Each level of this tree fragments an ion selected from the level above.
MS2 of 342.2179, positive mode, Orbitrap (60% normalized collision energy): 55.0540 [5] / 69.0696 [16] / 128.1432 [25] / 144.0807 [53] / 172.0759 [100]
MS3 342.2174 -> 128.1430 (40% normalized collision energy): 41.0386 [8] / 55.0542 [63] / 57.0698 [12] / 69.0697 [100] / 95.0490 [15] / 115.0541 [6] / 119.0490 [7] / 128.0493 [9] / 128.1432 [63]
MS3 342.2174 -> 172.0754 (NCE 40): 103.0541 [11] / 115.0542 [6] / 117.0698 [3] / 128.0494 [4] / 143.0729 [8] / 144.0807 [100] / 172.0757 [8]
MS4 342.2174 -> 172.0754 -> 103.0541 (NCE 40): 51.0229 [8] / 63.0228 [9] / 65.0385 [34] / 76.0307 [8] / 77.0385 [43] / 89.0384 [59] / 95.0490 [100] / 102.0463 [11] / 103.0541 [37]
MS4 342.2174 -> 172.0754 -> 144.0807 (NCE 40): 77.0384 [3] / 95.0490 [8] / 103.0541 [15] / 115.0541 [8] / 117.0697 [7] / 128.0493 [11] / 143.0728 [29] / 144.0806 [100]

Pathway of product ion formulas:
C20H28N3O2+ -(C12H10N2O2)-> C8H18N+
C20H28N3O2+ -(C9H18N2O)-> C11H10NO+ -(CO)-> C10H10N+
What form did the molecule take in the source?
[M+H]+
Neutral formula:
C20H27N3O2
Structural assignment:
C1C(C(C)C)CCCN1C(=O)NCc1cc2ccccc2n(C)c1=O
